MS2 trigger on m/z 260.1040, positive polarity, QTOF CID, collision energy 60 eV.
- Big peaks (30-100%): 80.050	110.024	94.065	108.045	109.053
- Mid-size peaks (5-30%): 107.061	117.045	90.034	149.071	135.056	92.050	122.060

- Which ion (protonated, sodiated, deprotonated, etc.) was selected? [M+H]+
- Assigned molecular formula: C13H13N3O3
- What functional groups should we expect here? amide, pyridine
- SMILES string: Cc1cnc2c(c1)N(C(=O)c1cc(C)on1)CCO2
